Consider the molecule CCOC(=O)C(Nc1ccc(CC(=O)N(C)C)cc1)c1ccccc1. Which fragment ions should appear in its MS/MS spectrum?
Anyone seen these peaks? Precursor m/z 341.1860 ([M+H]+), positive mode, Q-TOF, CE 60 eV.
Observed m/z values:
ProductMz	I(rel)
106.0656	1.00
79.0544	0.84
77.0386	0.34
91.0544	0.32
107.0494	0.30
194.0972	0.29
180.0816	0.24
193.0894	0.10
135.0443	0.07
167.0840	0.05
153.0697	0.05
90.0463	0.04
222.0926	0.03
104.0500	0.03
178.0781	0.03
152.0637	0.03
